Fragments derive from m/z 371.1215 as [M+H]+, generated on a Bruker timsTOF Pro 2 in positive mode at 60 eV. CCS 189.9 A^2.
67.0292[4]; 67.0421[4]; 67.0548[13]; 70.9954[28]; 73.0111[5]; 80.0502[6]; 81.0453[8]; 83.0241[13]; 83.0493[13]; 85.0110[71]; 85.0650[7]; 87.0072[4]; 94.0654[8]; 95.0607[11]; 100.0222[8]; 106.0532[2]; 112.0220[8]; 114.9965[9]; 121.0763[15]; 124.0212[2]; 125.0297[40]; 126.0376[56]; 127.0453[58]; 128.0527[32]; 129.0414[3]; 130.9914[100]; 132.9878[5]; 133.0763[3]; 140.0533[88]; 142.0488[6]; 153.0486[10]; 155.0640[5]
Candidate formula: C15H22N4O3S2. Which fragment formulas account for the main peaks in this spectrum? 140.0533 C7H10NS+; 130.9914 C3H3N2O2S+; 127.0453 C6H9NS+. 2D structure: CCc1nc(CCNS(=O)(=O)c2cnn(C3CCOCC3)c2)cs1.
